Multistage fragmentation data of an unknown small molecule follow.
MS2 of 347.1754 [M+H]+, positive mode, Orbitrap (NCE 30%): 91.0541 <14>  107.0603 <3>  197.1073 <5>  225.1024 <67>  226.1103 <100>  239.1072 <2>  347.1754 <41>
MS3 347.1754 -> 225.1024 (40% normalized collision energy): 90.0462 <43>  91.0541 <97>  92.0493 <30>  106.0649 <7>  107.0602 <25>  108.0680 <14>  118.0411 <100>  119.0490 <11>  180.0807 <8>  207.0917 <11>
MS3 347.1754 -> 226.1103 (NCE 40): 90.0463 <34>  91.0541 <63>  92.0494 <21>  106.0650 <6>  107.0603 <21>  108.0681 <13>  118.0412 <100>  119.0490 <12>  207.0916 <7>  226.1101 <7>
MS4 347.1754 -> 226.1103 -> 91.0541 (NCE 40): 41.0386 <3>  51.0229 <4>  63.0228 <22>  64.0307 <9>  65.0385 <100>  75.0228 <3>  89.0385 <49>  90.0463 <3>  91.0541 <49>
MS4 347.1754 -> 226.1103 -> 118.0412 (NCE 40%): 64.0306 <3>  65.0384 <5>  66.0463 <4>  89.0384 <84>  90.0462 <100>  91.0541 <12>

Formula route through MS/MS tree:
C22H23N2O2+ -(C8H10O)-> C14H13N2O+
C22H23N2O2+ -(C8H9O)-> C14H14N2O+ -(C7H7N2O)-> C7H7+
C22H23N2O2+ -(C8H9O)-> C14H14N2O+ -(C6H8N2)-> C8H6O+
formula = C22H22N2O2
smiles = Cc1ccc(OCc2ccc(C(=O)NCc3cccnc3)cc2)cc1C
